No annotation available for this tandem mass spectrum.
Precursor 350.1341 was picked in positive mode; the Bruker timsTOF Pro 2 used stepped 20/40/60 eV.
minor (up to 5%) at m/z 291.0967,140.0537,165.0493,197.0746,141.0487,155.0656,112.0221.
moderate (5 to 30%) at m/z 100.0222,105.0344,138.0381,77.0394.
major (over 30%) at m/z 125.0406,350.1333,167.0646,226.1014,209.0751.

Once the [M+H]+ adduct is accounted for, M = 350.1341 - 1.0073 = 349.1268 Da.
formula_candidates=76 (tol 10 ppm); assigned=C17H20FN3O2S; error=+2.3 ppm; rdbe=9
Interpreting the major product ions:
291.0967 C15H16FN2OS+, loss of C2H5NO
226.1014 C10H16N3OS+, loss of C7H5FO
125.0406 C7H6FO+, loss of C10H15N3OS
Parts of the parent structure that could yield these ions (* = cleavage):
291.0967 *C1(c2nc(C)cs2)CCN(Cc2ccc(O)c(F)c2)C1
226.1014 *N1CCC(NC(C)=O)(c2nc(C)cs2)C1
125.0406 *Cc1ccc(O)c(F)c1
What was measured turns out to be CC(=O)NC1(c2nc(C)cs2)CCN(Cc2ccc(O)c(F)c2)C1, i.e. C17H20FN3O2S.
